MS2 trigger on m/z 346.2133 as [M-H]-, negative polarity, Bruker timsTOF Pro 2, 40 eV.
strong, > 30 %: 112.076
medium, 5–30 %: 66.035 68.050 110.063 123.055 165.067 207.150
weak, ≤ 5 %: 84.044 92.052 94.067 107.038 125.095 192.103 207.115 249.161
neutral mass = 347.2209
precursor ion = C19H28N3O3-
fragments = 207.150 C12H19N2O-, 112.076 C6H10NO-, 110.063 C6H8NO-, 68.050 C4H6N-, 66.035 C4H4N-
formula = C19H29N3O3
rdbe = 7
groups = amide, piperidine, pyrrolidine
smiles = C=C(C)C(C)(C)C(=O)N1CC2C(C1)C2NC(=O)CC(=O)NCC1CC1
